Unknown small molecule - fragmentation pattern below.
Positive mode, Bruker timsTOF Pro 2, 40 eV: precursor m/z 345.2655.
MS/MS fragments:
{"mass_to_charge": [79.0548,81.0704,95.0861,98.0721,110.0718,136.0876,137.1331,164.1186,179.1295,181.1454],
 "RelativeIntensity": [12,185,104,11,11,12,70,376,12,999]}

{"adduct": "[M+H]+", "formula": "C20H32N4O", "smiles": "Cn1cnnc1CC1CCN(C(=O)C2CCC3CCCCC3C2)CC1"}
